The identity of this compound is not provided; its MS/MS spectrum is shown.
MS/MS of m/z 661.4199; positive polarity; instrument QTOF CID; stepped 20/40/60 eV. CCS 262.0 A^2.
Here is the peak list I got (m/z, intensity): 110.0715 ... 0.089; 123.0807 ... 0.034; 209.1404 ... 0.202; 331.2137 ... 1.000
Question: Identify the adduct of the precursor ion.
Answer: [2M+H]+
Question: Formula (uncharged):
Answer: C18H26N4O2
Question: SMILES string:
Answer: COC1CC(c2nnc3n2CCC3)N(C(=O)C=C2CCCCC2)C1
